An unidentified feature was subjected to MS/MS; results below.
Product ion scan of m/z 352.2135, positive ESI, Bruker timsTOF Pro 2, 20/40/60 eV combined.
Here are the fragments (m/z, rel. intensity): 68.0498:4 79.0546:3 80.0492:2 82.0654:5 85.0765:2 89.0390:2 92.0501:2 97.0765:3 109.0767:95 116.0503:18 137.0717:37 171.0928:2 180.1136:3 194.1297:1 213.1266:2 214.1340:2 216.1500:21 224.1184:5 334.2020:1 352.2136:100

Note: [M+H]+ assumed; M = 352.2135 - 1.0073 = 351.2062 Da.
24 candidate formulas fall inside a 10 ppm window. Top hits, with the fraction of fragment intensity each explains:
C20H25N5O +0.9 ppm, 99%
C17H26FN5O2 -2.4 ppm, 97%
C18H30N3O2P -3.8 ppm, 96%
C17H29N5OS -8.7 ppm, 96%
Consensus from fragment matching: C20H25N5O (+0.9 ppm error, RDBE 11).
Identify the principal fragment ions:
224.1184 C14H14N3+, loss of C6H12N2O
216.1500 C13H18N3+, loss of C7H8N2O
180.1136 C9H14N3O+, loss of C11H12N2
137.0717 C7H9N2O+, loss of C13H17N3
116.0503 C8H6N+, loss of C12H20N4O
109.0767 C6H9N2+, loss of C14H17N3O
82.0654 C5H8N+, loss of C15H18N4O
79.0546 C6H7+, loss of C14H19N5O
68.0498 C4H6N+, loss of C16H20N4O
So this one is 4-({4-[2-(3,5-dimethyl-1H-pyrazol-1-yl)acetyl]-3-methylpiperazin-1-yl}methyl)benzonitrile, C20H25N5O, with SMILES Cc1cc(C)n(CC(=O)N2CCN(Cc3ccc(C#N)cc3)CC2C)n1.
Caveat: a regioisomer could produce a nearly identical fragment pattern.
